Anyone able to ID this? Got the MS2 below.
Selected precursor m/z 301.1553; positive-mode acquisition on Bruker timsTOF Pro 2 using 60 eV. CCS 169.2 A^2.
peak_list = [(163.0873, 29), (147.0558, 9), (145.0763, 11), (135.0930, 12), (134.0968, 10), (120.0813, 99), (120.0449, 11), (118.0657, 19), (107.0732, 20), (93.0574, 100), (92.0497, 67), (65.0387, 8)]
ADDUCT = [M+H]+
NEUTRAL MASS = 300.1474
PRECURSOR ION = C17H21N2O3+
FRAGMENTS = 163.0873 C9H11N2O+, 145.0763 C9H9N2+, 135.0930 C8H11N2+, 120.0813 C8H10N+, 120.0449 C7H6NO+, 118.0657 C8H8N+, 93.0574 C6H7N+, 92.0497 C6H6N+
FORMULA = C17H20N2O3
RDBE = 9
GROUPS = amide, methoxy, benzene ring, pyridine
SMILES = c1cccc(OC)c1OC(C)CNC(=O)c1cccnc1C
